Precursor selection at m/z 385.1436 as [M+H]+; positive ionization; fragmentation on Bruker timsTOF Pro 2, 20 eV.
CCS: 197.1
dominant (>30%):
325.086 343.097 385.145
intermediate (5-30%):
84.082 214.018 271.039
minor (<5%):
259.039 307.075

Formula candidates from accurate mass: C17H22ClFN4O3 (-0.3 ppm), C17H24N2O6S (+2.1 ppm), C15H26FO8P (+3.6 ppm), C12H24F4N2O5S (+5.5 ppm); 127 CHNOPSFCl formulas within 10 ppm
Anyone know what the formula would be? C17H24N2O6S
Q: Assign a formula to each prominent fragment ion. 343.097 C14H19N2O6S+; 325.086 C14H17N2O5S+; 271.039 C10H11N2O5S+; 214.018 C8H8NO4S+; 84.082 C5H10N+
Groups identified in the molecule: carboxylic acid, amide, sulfonamide, benzene ring, piperidine
Best-matching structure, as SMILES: S(=O)(=O)(NCC(=O)N1CCC(OC(C)C)CC1)c1ccc(C(=O)O)cc1
Which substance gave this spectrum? 4-({2-oxo-2-[4-(propan-2-yloxy)piperidin-1-yl]ethyl}sulfamoyl)benzoic acid
